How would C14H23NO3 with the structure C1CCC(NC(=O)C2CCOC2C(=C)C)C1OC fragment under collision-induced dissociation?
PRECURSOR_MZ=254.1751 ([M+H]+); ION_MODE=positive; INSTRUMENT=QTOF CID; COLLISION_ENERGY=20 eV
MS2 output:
| 67.0555 | 14 | C5H7+
| 69.0712 | 4 | C5H9+
| 83.0854 | 2 | C6H11+
| 84.0819 | 13 | C5H10N+
| 86.0606 | 5 | C4H8NO+
| 95.0860 | 45 | C7H11+
| 97.0654 | 22 | C6H9O+
| 99.0812 | 6 | C6H11O+
| 110.0604 | 18 | C6H8NO+
| 111.0811 | 7 | C7H11O+
| 113.0967 | 100 | C7H13O+
| 114.0916 | 5 | C6H12NO+
| 139.0751 | 4 | C8H11O2+
| 142.0867 | 6 | C7H12NO2+
| 152.1077 | 40 | C9H14NO+
| 156.1031 | 21 | C8H14NO2+
| 192.1372 | 2 | C12H18NO+
| 222.1497 | 97 | C13H20NO2+
| 254.1765 | 22 | C14H24NO3+
